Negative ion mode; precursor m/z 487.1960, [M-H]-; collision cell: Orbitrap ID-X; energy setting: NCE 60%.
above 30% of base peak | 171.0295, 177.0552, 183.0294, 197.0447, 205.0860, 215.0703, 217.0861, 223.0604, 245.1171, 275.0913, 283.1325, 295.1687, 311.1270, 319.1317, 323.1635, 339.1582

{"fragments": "311.1270 C19H19O4-; 177.0552 C10H9O3-; 171.0295 C7H7O5-", "formula": "C26H32O9", "class": "Steroid lactones", "smiles": "C=C1CC2C3(C)C(=C(O)C(=O)C2(C)C2(C(=O)OC)C(=O)C(C)OC(=O)C12C)C(C)(C)C(=O)CC3O"}
